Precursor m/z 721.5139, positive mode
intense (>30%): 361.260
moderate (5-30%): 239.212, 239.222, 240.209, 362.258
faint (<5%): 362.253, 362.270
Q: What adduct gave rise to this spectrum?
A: [2M+H]+
Q: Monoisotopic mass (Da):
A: 360.2525
Q: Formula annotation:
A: C20H32N4O2
Q: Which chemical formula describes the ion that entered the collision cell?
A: C40H65N8O4+
Q: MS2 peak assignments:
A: 361.260 C20H33N4O2+; 239.212 C14H27N2O+
Q: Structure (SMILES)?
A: CC1CN(C(=O)CCc2c[nH]cn2)CC1CNC(=O)CC1CCCCC1
Q: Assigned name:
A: rac-2-cyclohexyl-N-{[(3R,4S)-1-[3-(1H-imidazol-4-yl)propanoyl]-4-methylpyrrolidin-3-yl]methyl}acetamide
Q: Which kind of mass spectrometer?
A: Bruker timsTOF Pro 2
Q: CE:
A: 40 eV
Q: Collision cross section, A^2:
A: 276.6
